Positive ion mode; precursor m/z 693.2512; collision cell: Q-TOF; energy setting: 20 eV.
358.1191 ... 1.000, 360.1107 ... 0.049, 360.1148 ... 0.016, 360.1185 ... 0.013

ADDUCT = [2M+Na]+
FORMULA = C16H21N3O3S
